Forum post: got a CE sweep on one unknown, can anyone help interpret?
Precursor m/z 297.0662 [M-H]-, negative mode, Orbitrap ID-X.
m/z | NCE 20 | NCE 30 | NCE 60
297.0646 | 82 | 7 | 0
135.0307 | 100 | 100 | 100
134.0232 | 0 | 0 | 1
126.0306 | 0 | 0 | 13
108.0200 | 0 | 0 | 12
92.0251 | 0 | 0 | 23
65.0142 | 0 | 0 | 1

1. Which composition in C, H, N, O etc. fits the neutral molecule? C11H14N4O4S
2. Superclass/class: Nucleosides, nucleotides, and analogues > 5-deoxyribonucleosides > 5-deoxy-5-thionucleosides
3. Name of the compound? 5'-Methylthioinosine
4. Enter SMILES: CSCC1OC(n2cnc3c(=O)nc[nH]c32)C(O)C1O
